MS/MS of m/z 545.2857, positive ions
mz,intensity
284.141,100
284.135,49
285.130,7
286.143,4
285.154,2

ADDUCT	[2M+Na]+
FORMULA	C14H19N3O2
RDBE	7
INSTRUMENT	Bruker timsTOF Pro 2
COLLISION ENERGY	20 eV
